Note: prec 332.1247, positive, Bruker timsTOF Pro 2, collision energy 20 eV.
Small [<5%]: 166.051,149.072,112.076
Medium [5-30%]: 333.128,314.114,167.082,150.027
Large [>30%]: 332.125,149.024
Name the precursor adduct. [M+H]+
Precursor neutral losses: H2O (water) to 314.114
Assigned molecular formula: C16H17N3O5
Identify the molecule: N-[(3S,4S)-4-[(1-methyl-1H-pyrazol-4-yl)oxy]oxolan-3-yl]-1,3-dioxaindane-4-carboxamide
Inferred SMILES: Cn1cc(OC2COCC2NC(=O)c2cccc3c2OCO3)cn1
